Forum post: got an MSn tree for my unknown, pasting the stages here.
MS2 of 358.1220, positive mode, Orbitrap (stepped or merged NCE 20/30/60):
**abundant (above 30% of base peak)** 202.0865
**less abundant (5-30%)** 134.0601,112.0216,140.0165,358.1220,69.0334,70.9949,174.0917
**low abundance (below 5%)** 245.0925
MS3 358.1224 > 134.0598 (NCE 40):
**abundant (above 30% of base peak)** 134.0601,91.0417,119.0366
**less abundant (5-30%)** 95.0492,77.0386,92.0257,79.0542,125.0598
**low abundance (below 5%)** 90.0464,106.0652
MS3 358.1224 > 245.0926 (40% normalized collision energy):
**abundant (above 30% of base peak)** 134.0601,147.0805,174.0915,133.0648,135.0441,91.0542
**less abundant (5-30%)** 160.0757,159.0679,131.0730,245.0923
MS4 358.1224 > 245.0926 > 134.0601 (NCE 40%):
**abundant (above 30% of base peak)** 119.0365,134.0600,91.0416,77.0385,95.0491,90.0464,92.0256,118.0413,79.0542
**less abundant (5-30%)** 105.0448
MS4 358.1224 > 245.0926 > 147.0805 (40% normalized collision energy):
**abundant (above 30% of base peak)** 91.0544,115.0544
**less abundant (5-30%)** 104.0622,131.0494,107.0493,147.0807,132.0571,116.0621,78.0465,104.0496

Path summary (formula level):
C18H20N3O3S+ -(C10H12N2O2S)-> C8H8NO+
C18H20N3O3S+ -(C5H7NS)-> C13H13N2O3+ -(C5H5NO2)-> C8H8NO+
- Identify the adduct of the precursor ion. [M+H]+
- Neutral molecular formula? C18H19N3O3S
- Which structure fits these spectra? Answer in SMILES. COc1ccc(-c2nc(CCNC(=O)c3sc(C)nc3C)co2)cc1
